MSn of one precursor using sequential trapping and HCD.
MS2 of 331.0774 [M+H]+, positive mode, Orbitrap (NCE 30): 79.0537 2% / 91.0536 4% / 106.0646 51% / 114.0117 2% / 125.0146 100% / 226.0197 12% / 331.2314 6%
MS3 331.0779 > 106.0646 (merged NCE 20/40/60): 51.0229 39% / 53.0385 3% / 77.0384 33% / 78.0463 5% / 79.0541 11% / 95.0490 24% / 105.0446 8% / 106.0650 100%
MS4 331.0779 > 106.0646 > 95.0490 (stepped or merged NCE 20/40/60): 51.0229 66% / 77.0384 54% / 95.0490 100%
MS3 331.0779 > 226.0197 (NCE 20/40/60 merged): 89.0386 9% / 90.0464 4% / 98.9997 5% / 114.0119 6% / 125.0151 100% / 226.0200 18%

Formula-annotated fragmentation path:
C16H16ClN4S+ -(C9H8ClN3S)-> C7H8N+
C16H16ClN4S+ -(C7H7N)-> C9H9ClN3S+
Which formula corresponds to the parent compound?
C16H15ClN4S
Give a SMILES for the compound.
c1(CNn2cnnc2SCc2ccccc2Cl)ccccc1
